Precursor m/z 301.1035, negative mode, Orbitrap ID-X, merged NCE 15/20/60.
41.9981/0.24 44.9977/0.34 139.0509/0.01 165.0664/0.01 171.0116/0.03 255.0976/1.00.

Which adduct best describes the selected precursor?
[M+HCOO]-
Monoisotopic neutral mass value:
256.1059
Molecular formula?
C11H16N2O5
Functional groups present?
alcohol; pyrimidine
Structure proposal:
OCC1OC(n2cc(CC)c(=O)[nH]c2=O)CC1O
Compound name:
edoxudine
